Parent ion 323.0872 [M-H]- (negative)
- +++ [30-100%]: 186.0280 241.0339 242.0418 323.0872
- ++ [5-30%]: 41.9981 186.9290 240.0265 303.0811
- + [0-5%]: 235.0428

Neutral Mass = 324.0946
Formula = C13H11F3N6O
Smiles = O=C(Cn1ccnc1)NCc1nnc2cc(C(F)(F)F)ccn12
Instrument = Orbitrap ID-X
Collision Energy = NCE 30%
